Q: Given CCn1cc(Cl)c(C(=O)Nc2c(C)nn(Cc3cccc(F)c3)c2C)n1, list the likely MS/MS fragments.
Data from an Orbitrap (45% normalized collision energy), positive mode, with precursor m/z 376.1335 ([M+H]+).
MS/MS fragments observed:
109.044	100	C7H6F+
175.027	15
157.016	14	C6H6ClN2O+
143.037	4
267.088	3	C11H14ClN5O+
232.119	2	C11H14N5O+
203.098	2	C12H12FN2+
239.093	2
